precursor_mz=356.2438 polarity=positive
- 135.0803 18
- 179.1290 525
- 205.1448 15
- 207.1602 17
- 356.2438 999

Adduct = [M+H]+
Neutral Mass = 355.2372
Candidate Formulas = C19H33NO5 (+1.8 ppm), C20H29N5O (-1.9 ppm), C12H31ClFN9 (-2.7 ppm); 10 CHNOPSFCl formulas within 5 ppm
Formula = C20H29N5O
Smiles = COc1ccc(CCN2CCN(c3nc(C)cc(N(C)C)n3)CC2)cc1
Instrument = Orbitrap ID-X
Collision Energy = NCE 20
